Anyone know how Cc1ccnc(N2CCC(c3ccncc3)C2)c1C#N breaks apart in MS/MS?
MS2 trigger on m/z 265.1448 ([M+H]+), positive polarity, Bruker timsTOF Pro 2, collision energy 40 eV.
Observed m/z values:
(80.051 3)(C5H6N+) (90.034 3)(C6H4N+) (91.054 3)(C7H7+) (92.051 7)(C6H6N+) (93.058 8)(C6H7N+) (103.055 2)(C8H7+) (104.050 10)(C7H6N+) (106.066 8)(C7H8N+) (118.065 15)(C8H8N+) (120.081 77)(C8H10N+) (130.066 6)(C9H8N+) (132.081 27)(C9H10N+) (134.072 6)(C7H8N3+) (146.072 100)(C8H8N3+)
CCS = 164.2
